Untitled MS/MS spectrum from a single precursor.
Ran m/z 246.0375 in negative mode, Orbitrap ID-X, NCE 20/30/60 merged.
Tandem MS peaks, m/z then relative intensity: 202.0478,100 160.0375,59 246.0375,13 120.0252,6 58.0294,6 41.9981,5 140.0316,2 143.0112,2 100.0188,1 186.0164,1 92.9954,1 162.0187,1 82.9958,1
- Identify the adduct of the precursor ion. [M-H]-
- Based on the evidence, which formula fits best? C10H8F3NO3
- Give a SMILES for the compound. CC(=O)Nc1cc(C(=O)O)cc(C(F)(F)F)c1
